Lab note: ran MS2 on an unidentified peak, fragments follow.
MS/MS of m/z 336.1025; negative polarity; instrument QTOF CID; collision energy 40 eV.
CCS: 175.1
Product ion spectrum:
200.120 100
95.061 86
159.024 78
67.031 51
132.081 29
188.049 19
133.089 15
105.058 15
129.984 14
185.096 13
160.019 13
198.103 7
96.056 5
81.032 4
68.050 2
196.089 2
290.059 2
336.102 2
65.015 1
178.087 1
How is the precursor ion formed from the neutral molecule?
[M-H]-
Best-fit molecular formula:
C15H19N3O4S
Please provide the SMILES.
CCn1nccc1S(=O)(=O)N(C)c1cccc(CCC(=O)O)c1
